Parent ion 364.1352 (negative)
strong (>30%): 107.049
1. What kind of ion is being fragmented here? [M+HCOO]-
2. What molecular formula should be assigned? C16H21N3O2S
3. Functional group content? urea; benzene ring; thiazole
4. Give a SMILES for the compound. Cc1cccc(OCC(C)NC(=O)NCc2scnc2C)c1
5. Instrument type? Bruker timsTOF Pro 2
6. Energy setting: 60 eV
7. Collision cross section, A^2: 192.1
